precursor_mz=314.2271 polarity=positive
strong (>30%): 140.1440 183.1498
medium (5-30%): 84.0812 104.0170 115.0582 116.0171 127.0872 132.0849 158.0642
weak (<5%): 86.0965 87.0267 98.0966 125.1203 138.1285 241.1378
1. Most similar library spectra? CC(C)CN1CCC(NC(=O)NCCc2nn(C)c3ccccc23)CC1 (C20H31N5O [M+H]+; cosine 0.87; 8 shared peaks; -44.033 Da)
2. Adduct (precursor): [M+H]+
3. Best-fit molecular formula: C16H31N3OS
4. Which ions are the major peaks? 183.1498 C10H19N2O+, 140.1440 C9H18N+, 127.0872 C6H11N2O+, 115.0582 C6H11S+, 84.0812 C5H10N+
5. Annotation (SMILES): C(C)(C)CN1CCC(NC(=O)N2CCSC(CC)C2)CC1
6. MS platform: Bruker timsTOF Pro 2
7. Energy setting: 40 eV
8. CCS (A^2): 178.5
